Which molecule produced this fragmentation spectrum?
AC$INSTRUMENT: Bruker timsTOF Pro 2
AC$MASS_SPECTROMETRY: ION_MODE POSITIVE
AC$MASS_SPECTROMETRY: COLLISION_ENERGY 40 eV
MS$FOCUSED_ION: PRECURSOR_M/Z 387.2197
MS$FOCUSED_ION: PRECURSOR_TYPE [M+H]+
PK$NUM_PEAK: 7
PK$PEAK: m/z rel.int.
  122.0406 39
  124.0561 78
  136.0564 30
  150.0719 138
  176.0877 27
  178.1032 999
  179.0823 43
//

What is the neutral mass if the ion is [M+H]+? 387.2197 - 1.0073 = 386.2124 Da.
Mass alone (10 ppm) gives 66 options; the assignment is C21H27FN4O2, error +1.6 ppm, RDBE 10.
Top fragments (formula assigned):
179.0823 C9H11N2O2+, loss of C12H17FN2
178.1032 C11H13FN+, loss of C10H15N3O2
150.0719 C9H9FN+, loss of C12H19N3O2
124.0561 C7H7FN+, loss of C14H21N3O2
122.0406 C7H5FN+, loss of C14H23N3O2
Suggested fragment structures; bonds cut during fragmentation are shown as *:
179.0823 *C(=O)c1n[nH]c2c1CC(C)OC2C
178.1032 *C1CCN(c2cccc(F)c2)CC1
Verdict: CC1Cc2c(C(=O)N(C)C3CCN(c4cccc(F)c4)CC3)n[nH]c2C(C)O1 (formula C21H27FN4O2).
Alternative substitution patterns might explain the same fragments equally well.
